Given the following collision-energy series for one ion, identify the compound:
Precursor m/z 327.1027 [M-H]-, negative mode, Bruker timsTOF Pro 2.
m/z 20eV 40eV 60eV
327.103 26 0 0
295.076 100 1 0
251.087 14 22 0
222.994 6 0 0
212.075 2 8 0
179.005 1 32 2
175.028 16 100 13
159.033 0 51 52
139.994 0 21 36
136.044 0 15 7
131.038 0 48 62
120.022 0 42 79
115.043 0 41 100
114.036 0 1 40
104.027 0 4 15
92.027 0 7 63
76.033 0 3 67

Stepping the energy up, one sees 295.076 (C13H15N2O4S-) lose its lead to 115.043 (C8H5N-).
1. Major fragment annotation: 295.076 C13H15N2O4S-, 251.087 C12H15N2O2S-, 179.005 C8H5NO2S-, 175.028 C9H5NO3-, 139.994 C6H4O2S-, 136.044 C4H10NO2S-, 131.038 C8H5NO-, 115.043 C8H5N-
2. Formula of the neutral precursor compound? C14H20N2O5S
3. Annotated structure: CCN(CC)S(=O)(=O)c1ccc(C(=O)NCC(=O)OC)cc1
